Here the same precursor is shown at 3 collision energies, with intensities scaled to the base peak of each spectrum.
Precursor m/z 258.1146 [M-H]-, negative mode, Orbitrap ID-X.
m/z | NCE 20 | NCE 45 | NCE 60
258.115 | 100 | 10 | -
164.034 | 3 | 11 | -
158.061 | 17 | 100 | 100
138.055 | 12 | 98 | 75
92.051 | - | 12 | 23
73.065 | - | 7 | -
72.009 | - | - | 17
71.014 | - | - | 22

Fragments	164.034 C8H6NO3-, 138.055 C7H8NO2-, 92.051 C6H6N-, 72.009 C2H2NO2-, 71.014 C3H3O2-
Formula	C12H18FNO4
Smiles	CC(C)(C)OC(=O)N1C2CC(F)C(C2)C1C(=O)O
